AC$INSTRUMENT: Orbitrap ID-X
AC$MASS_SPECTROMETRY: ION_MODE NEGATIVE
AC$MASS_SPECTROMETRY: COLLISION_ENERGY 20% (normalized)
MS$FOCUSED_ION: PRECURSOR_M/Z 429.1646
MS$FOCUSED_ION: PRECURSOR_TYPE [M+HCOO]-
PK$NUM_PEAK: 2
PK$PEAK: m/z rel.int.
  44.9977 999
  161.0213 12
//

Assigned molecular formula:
C19H23F3N2O3
Elucidated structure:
CC(Oc1ccccc1C(F)(F)F)C(=O)N1CCC(NC(=O)C2CC2)CC1
Which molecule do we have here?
N-(1-{2-[2-(trifluoromethyl)phenoxy]propanoyl}piperidin-4-yl)cyclopropanecarboxamide
